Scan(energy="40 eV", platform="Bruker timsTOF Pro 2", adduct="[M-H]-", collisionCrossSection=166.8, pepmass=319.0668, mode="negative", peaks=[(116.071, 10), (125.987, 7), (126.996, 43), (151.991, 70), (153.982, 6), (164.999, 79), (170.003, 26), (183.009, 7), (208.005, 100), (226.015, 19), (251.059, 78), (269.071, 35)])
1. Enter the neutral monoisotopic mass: 320.0739
2. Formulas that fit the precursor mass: C13H15ClF2N2O3 (+0.5 ppm), C17H12N4OS (+2.8 ppm), C10H22Cl2N2O3S (+3.9 ppm), C21H14ClF (-8.5 ppm), C8H11F2N8O2P (+9.4 ppm); 76 CHNOPSFCl formulas within 10 ppm
3. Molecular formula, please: C13H15ClF2N2O3
4. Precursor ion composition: C13H14ClF2N2O3-
5. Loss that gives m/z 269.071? CF2
6. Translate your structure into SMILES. CC(C)C(NC(=O)c1cc(Cl)ccc1OC(F)F)C(N)=O
7. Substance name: 2-{[5-chloro-2-(difluoromethoxy)phenyl]formamido}-3-methylbutanamide
